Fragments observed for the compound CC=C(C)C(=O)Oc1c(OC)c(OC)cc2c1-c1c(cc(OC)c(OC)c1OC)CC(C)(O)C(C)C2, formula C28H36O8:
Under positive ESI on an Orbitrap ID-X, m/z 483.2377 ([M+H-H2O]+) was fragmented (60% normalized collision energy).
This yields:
ProductMz Intensity
53.038    2
55.054    100
83.049    53
247.096   2
337.107   3
349.106   2
365.101   4
